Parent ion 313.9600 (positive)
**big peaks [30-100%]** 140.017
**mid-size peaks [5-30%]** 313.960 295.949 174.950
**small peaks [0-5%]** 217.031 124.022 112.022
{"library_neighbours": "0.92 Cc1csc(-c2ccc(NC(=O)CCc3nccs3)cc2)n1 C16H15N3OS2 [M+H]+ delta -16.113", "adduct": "[M+H]+", "neutral_mass": "312.9521", "formula": "C10H8BrN3O2S", "smiles": "Brc1cnc(OC2(c3nccs3)COC2)nc1", "instrument": "Orbitrap ID-X", "collision_energy": "NCE 20"}
